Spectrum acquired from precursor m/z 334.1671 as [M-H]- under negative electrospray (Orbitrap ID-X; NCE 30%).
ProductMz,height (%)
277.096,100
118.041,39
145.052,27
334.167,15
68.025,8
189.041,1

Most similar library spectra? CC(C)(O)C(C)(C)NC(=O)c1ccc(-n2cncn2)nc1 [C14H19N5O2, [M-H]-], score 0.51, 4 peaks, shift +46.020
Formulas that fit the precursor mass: C19H21N5O (-0.7 ppm), C19H29NS2 (+0.7 ppm), C13H26ClF4N3 (-2.3 ppm), C16H22FN5O2 (-4.1 ppm); 13 CHNOPSFCl formulas within 5 ppm
What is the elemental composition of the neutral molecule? C19H21N5O
Annotate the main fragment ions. 277.096 C15H11N5O-, 145.052 C7H5N4-, 68.025 C2H2N3-
Canonical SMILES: CC(C)(C)C(NC(=O)c1ccnc(-n2cncn2)c1)c1ccccc1
